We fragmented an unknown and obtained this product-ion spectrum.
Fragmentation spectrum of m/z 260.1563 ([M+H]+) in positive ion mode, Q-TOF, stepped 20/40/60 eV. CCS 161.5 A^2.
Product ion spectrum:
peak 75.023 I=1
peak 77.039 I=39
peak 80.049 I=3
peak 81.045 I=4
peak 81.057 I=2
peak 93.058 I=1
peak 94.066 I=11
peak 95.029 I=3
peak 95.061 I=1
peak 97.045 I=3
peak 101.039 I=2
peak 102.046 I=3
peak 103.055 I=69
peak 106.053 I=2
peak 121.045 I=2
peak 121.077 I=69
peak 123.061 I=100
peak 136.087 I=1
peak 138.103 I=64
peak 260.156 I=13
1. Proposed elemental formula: C15H18FN3
2. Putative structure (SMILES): CC(NC1CCc2[nH]ncc2C1)c1cccc(F)c1
3. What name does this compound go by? N-[1-(3-fluorophenyl)ethyl]-4,5,6,7-tetrahydro-1H-indazol-5-amine
